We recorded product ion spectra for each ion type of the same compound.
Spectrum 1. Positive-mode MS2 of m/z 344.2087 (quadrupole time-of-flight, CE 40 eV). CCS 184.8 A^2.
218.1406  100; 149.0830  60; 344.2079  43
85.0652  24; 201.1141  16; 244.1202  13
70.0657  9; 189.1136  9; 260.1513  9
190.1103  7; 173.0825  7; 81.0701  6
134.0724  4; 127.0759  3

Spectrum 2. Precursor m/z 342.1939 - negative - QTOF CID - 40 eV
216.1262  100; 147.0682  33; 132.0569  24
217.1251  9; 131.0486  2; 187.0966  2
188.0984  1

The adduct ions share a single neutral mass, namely 343.2014 from 344.2087 as [M+H]+, 343.2012 from 342.1939 as [M-H]-.
1. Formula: C18H25N5O2
2. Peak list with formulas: from the [M-H]- precursor, 216.1262 C11H14N5-; 147.0682 C7H7N4-; 132.0569 C7H6N3-
3. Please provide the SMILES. Cc1cn2nc(NC3CCN(C(=O)CC4CCCCO4)C3)ccc2n1
